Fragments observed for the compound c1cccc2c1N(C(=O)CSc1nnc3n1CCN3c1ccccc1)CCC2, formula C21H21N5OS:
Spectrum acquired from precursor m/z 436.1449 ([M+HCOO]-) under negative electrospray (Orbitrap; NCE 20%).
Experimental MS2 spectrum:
m/e	Rel. Int. [%]	label
44.9980	100
257.0511	35	C12H9N4OS-
390.1417	21
259.0672	3
216.0460	3
